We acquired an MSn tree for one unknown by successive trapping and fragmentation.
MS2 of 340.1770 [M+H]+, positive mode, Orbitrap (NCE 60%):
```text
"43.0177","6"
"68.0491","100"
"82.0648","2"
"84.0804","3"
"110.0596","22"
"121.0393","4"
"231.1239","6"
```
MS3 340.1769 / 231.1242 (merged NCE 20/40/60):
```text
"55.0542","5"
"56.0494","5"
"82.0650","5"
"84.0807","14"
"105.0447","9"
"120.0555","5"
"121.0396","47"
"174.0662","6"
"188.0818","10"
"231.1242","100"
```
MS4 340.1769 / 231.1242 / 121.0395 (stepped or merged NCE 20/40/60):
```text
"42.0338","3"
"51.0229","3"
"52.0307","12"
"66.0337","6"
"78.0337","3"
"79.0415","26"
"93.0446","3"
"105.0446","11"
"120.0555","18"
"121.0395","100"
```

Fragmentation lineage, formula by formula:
C18H22N5O2+, minus C6H7NO gives C12H15N4O+, minus C6H10N2 gives C6H5N2O+
{"formula": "C18H21N5O2", "smiles": "Cc1noc(C)c1CN1CCCC(c2nc(-c3ccncc3)no2)C1"}
